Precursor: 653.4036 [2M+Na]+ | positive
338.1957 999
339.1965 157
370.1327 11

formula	C17H25N5O
instrument	Bruker timsTOF Pro 2
collision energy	40 eV
ccs	253.4
